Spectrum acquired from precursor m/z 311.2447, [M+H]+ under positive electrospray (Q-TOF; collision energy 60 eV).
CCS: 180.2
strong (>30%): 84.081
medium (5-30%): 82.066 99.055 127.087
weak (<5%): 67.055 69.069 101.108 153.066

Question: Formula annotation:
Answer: C16H30N4O2
Question: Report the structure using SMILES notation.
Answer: CNC(=O)NC1CCN(C(=O)NC2CCCCCCC2)CC1
Question: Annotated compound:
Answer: N-cyclooctyl-4-[(methylcarbamoyl)amino]piperidine-1-carboxamide
